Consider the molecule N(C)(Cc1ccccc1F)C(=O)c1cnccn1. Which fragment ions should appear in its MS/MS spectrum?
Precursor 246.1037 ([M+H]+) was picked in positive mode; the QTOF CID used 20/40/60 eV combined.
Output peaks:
mz 83.0297 intensity 0.15
mz 109.0456 intensity 1.00 "C7H6F+"
